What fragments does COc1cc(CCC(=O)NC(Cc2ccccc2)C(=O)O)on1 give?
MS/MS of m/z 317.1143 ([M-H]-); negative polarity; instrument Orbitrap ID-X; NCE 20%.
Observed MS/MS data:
strong (>30%): 164.0703 317.1120
medium (5-30%): 110.0238 147.0439 169.0605 273.1226
weak (<5%): 94.0290 136.0267 137.0345
